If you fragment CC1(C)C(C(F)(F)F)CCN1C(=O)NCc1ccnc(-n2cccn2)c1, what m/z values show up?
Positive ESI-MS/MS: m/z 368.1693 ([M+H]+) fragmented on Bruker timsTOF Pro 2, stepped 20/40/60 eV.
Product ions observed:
[117.058:8.1];[128.088:11.8];[130.066:5.2];[131.069:9.3];[133.040:8.2];[148.094:4.6];[152.069:2.0];[158.072:3.3];[159.080:10.0];[168.100:19.1];[173.079:2.1];[174.067:2.1];[201.078:100.0];[368.170:75.4]
